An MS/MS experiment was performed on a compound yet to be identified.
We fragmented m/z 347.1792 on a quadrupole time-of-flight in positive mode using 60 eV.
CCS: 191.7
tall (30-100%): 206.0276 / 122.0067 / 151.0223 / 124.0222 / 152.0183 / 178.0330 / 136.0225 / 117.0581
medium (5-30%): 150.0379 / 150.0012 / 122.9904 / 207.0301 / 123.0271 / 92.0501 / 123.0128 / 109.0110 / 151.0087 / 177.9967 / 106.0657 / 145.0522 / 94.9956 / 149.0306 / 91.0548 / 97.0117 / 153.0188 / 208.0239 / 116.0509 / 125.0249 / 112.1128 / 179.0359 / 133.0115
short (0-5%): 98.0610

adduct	[M+H]+
formula	C19H26N2O2S
smiles	CCCC1CCCN(C(=O)c2ccc3c(c2)NC(=O)CCS3)CC1
